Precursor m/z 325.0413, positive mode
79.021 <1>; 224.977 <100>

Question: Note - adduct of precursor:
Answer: [M+H]+
Question: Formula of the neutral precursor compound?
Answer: C14H13ClN2O3S
Question: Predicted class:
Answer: 1-benzothiophenes
Question: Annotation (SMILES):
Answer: COc1ccc2c(Cl)c(C(=O)NNC(=O)C3CC3)sc2c1
Question: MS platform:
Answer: Orbitrap ID-X
Question: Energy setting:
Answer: NCE 15
